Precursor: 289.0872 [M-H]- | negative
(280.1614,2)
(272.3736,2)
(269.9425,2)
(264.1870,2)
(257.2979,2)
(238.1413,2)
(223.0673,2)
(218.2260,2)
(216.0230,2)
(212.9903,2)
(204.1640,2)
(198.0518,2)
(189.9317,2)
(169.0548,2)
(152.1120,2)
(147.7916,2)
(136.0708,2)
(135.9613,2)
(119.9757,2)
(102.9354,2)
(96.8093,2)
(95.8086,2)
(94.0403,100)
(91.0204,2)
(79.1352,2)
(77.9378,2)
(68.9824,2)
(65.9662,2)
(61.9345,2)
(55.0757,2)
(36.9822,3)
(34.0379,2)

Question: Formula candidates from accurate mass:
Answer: C14H15ClN4O (+3.6 ppm), C10H20ClFO6 (+4.2 ppm), C12H11FN6O2 (+5.9 ppm), C10H19N4O2PS (-7.4 ppm), C10H21F2O3PS (+9.5 ppm); 45 CHNOPSFCl formulas within 10 ppm
Question: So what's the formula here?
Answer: C14H15ClN4O
Question: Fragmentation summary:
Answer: 94.0403 C4H4N3-
Question: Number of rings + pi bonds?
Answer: 9
Question: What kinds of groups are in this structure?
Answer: amide; benzene ring; aryl chloride
Question: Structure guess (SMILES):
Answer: CC(NC(=O)C1CC1c1cccc(Cl)c1)c1nc[nH]n1
Question: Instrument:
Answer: Bruker timsTOF Pro 2
Question: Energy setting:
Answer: 60 eV
Question: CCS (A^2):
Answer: 191.8
